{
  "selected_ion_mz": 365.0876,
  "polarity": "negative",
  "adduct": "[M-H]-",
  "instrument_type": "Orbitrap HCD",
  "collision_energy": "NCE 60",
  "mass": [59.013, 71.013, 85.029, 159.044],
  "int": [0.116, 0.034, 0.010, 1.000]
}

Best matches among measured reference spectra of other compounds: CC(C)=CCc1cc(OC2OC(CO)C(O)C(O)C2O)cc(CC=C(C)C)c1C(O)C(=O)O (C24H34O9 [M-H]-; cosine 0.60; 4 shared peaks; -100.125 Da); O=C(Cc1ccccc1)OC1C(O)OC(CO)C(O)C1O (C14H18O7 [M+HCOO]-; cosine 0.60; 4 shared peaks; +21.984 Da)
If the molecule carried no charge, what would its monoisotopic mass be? 366.0951
What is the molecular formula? C17H18O9
Elemental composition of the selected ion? C17H17O9-
Note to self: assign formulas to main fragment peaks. 71.013 C3H3O2-; 59.013 C2H3O2-
What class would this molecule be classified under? Organooxygen compounds / Carbohydrates and carbohydrate conjugates
Deduced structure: O=C(O)C=Cc1ccc2occc2c1OC1OC(CO)C(O)C(O)C1O
Compound: Isopsoralenoside
